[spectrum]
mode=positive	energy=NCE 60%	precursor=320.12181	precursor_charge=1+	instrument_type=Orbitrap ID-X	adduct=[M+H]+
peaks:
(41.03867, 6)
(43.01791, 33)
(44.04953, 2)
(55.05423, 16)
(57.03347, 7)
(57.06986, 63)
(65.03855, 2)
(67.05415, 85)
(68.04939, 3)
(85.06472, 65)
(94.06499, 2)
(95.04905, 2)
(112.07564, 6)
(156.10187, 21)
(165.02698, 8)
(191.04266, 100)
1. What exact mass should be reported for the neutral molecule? 319.1144
2. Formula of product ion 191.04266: C7H6F3N2O+
3. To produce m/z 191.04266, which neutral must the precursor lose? C6H11NO2
4. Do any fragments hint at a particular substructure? 57.06986 = butyl cation
5. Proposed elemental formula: C13H16F3N3O3
6. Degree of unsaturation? 6
7. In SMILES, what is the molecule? O=C(NCCn1nc(C(F)(F)F)ccc1=O)C1CCOCC1
